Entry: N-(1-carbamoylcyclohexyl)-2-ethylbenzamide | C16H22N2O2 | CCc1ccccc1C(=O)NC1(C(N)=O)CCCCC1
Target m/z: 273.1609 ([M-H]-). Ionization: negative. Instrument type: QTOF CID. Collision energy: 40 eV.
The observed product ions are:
tall [> 30 %]: 148.078 [C9H10NO-] 167.081 [C8H11N2O2-] 167.086 255.150 [C16H19N2O-] 273.159 [C16H21N2O2-] | medium [5–30 %]: 116.049 [C8H6N-] 199.087 [C12H11N2O-] 228.137 [C15H18NO-]
